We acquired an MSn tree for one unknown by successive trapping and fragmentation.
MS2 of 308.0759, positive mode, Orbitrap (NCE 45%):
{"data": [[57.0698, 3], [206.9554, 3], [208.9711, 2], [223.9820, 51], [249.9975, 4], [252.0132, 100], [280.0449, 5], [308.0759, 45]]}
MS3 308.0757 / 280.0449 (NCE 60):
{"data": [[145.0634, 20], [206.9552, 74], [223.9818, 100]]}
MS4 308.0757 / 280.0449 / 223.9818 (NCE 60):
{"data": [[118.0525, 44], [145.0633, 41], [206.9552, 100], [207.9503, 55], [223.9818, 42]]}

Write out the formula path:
C14H19BrN3+, minus C2H4 gives C12H15BrN3+, minus C4H8 gives C8H7BrN3+
What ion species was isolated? [M+H]+
Q: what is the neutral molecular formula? C14H18BrN3
Structure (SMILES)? CCCCN(CC)c1ncnc2ccc(Br)cc12
